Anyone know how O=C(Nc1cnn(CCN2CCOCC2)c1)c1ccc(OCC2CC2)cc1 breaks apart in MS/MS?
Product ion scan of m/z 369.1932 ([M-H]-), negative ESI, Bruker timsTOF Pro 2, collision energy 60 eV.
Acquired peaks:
[92.026,999] [185.035,439] [313.129,387] [120.022,265] [92.029,196]
[187.048,181] [185.038,163] [186.042,122] [144.045,110] [186.047,98]
[187.058,76] [107.016,74] [108.020,72] [214.060,66] [256.108,53]
Collision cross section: 209.0
